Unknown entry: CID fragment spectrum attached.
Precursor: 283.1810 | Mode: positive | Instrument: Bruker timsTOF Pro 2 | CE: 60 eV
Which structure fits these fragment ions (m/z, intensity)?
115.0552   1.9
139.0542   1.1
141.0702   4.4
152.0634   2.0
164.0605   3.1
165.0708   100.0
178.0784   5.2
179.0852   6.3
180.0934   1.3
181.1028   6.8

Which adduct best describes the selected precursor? [M+H]+. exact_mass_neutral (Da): 282.1732. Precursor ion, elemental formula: C18H23N2O+. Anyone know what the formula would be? C18H22N2O. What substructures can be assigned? amide; secondary amine; benzene ring. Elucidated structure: CNC(C)C(=O)NCc1cccc(-c2ccc(C)cc2)c1. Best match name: (2S)-N-({4'-methyl-[1,1'-biphenyl]-3-yl}methyl)-2-(methylamino)propanamide.
